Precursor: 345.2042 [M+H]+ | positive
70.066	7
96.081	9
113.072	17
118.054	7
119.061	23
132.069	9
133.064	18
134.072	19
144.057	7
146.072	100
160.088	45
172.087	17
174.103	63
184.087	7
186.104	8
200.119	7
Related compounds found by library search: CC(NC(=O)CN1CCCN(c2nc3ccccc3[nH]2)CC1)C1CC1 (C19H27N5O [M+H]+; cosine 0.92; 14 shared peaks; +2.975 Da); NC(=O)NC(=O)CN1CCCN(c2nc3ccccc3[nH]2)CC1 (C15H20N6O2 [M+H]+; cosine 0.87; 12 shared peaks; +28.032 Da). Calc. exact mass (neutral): 344.1961. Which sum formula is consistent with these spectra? C17H24N6O2. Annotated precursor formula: C17H25N6O2+. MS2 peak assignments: 174.103 C10H12N3+; 172.087 C10H10N3+; 160.088 C9H10N3+; 146.072 C8H8N3+; 134.072 C7H8N3+; 119.061 C7H7N2+; 113.072 C5H9N2O+; 96.081 C6H10N+. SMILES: CNC(=O)NC(=O)CCN1CCCN(c2nc3ccccc3[nH]2)CC1. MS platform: Bruker timsTOF Pro 2. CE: 60 eV. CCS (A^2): 180.6.
